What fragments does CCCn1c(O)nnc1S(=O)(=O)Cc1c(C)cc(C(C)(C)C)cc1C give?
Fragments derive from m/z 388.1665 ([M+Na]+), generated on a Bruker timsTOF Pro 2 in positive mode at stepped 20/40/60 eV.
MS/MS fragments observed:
(105.0695,26)
(119.0871,64)
(133.1019,136)
(145.0965,21)
(145.1022,98)
(160.1263,123)
(175.1491,999)
(281.1994,188)
(324.2080,84)
Ion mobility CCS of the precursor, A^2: 191.3
